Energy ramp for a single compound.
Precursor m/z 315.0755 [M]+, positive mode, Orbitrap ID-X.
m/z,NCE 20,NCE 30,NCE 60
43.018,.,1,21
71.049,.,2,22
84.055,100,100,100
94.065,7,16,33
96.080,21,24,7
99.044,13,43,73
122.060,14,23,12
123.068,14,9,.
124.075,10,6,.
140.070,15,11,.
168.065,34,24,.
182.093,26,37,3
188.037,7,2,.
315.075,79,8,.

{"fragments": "182.093 C8H12N3O2+; 168.065 C8H10NO3+; 140.070 C7H10NO2+; 124.075 C7H10NO+; 123.068 C7H9NO+; 122.060 C7H8NO+; 99.044 C5H7O2+; 84.055 C3H6N3+", "formula": "C11H15N4O5S+", "smiles": "C[n+]1ccn(CC2(C)C(C(=O)O)N3C(=O)CC3S2(=O)=O)n1"}
